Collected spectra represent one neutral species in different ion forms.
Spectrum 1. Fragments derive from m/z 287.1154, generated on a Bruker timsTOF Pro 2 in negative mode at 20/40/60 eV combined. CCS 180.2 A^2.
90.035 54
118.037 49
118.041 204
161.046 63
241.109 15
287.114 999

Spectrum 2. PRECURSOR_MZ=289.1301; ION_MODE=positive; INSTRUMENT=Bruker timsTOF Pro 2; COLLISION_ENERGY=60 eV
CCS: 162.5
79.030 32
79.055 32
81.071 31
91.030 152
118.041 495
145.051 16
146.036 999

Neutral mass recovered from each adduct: 288.1227 from 287.1154 as [M-H]-, 288.1228 from 289.1301 as [M+H]+.
Formula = C14H16N4O3
Fragments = from the [M+H]+ precursor, 146.036 C7H4N3O+, 118.041 C6H4N3+, 81.071 C6H9+, 79.055 C6H7+
Smiles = O=C(NC1CCCCC1C(=O)O)c1cnn2cccnc12
